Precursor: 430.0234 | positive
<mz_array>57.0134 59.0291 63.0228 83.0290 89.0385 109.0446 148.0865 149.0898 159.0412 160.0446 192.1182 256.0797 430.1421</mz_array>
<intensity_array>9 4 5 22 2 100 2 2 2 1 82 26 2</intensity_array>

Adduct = [M+H]+
Neutral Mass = 429.0158
Formula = C16H17BrFN3O3S
Diagnostic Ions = 109.0446 = fluorobenzyl
Smiles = O=S(=O)(Cc1ccc(F)cc1)N1CCCC(Oc2ncc(Br)cn2)C1
Instrument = Orbitrap ID-X, MSn scans merged into one pseudo-MS2
Collision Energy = NCE 15/20/40/60 merged
